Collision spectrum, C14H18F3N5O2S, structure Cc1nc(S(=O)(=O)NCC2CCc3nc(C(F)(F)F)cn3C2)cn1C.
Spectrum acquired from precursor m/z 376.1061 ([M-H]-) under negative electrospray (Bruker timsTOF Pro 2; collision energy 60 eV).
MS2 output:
88.0007 50
129.0448 23
148.0255 999
174.0331 73 C5H8N3O2S-
189.0646 110 C8H8F3N2-
